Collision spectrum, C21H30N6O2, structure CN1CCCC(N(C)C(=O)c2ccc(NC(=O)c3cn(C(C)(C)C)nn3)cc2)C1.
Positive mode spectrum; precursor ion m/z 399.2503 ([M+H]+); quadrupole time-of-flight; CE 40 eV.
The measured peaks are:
Peak m/z,Relative intensity
243.114,1.00
271.120,0.82
98.097,0.62
159.056,0.46
160.042,0.38
187.051,0.32
215.119,0.24
130.030,0.24
